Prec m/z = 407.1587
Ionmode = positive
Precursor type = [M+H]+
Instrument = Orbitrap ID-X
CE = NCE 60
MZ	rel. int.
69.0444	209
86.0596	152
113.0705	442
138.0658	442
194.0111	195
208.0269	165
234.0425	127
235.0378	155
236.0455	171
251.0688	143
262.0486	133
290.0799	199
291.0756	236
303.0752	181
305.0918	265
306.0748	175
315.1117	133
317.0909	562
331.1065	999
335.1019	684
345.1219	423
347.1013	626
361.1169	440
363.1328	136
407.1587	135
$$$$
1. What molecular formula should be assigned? C18H23ClN6O3
2. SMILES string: COc1ccc(Cl)cc1Nc1nc(N2CCOCC2)nc(N2CCOCC2)n1
